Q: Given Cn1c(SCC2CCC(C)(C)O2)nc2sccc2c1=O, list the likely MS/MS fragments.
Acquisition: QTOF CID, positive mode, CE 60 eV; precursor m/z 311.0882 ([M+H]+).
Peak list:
Intense (> 30 %) at m/z 165.013 [C7H5N2OS+] / 136.022.
Moderate (5–30 %) at m/z 167.958 [C6H2NOS2+] / 164.017 / 126.002 / 110.007 / 109.011 [C6H5S+] / 95.991 / 95.086 [C7H11+] / 93.071 [C7H9+] / 93.046 / 92.050.
